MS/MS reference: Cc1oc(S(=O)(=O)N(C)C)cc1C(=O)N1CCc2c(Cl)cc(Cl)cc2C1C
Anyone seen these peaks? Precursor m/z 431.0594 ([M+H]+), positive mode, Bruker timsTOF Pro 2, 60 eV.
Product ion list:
strong (>30%): 82.0651 [C5H8N+] 96.0810 124.0761 [C7H10NO+] 129.0704 [C10H9+] 164.0393 216.0331 [C8H10NO4S+]
medium (5-30%): 81.0571 [C5H7N+] 108.0111 [C2H6NO2S+] 109.0282 [C6H5O2+] 109.0525 127.0547 [C10H7+] 128.0621 [C10H8+] 152.0707 [C8H10NO2+] 158.9768 [C7H5Cl2+] 163.0310 [C10H8Cl+]
CCS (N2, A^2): 205.6
